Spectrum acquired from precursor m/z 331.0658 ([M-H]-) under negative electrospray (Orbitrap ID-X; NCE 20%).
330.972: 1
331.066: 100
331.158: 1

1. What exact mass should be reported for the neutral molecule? 332.0732
2. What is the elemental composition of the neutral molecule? C18H12N4OS
